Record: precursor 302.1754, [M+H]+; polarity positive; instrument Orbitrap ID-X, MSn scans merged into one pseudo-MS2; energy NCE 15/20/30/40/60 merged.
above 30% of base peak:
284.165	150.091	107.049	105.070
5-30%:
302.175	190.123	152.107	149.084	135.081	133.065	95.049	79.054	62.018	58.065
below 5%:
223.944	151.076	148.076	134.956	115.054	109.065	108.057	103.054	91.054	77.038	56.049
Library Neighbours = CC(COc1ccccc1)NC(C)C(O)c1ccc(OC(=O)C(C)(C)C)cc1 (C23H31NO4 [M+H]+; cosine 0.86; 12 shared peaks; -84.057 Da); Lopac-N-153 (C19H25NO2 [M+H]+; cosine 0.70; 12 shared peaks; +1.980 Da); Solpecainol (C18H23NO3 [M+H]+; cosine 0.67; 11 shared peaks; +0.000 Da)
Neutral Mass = 301.1678
Formula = C18H23NO3
Fragments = 284.165 C18H22NO2+, 150.091 C9H12NO+, 135.081 C9H11O+, 133.065 C9H9O+, 107.049 C7H7O+, 105.070 C8H9+, 95.049 C6H7O+, 79.054 C6H7+
Class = Benzene and substituted derivatives / Phenylpropanes
Name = isoxsuprine
Smiles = CC(COc1ccccc1)NC(C)C(O)c1ccc(O)cc1
